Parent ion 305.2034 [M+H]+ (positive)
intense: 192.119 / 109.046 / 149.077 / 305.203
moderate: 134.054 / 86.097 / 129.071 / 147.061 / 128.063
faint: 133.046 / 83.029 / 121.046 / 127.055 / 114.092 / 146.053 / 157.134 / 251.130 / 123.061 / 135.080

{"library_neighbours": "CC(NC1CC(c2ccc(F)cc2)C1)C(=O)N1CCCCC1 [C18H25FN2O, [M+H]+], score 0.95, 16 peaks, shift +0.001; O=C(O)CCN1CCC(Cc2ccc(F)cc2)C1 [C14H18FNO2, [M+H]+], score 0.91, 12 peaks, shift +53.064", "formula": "C18H25FN2O", "groups": "amide; secondary amine; benzene ring; piperidine; aryl fluoride", "smiles": "C1CCCN(C(=O)C(C)NC2CC(c3ccccc3F)C2)C1", "instrument": "Bruker timsTOF Pro 2", "collision_energy": "stepped 20/40/60 eV", "ccs": "177.4"}
